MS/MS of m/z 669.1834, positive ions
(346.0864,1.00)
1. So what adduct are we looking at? [2M+Na]+
2. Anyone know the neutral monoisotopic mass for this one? 323.0969
3. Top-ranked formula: C16H15F2NO4
4. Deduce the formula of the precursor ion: C32H30F4N2NaO8+
5. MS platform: Bruker timsTOF Pro 2
6. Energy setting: 20 eV
7. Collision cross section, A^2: 244.6
